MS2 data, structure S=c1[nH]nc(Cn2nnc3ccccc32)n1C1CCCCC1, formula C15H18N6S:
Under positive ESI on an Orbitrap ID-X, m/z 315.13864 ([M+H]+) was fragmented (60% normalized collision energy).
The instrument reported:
- >30%: 120.05514 [C6H6N3+]
- 5-30%: 55.05392 [C4H7+],81.06943 [C6H9+],114.01160 [C3H4N3S+],115.01943 [C3H5N3S+],116.02723 [C3H6N3S+],132.02216
- <5%: 79.05379
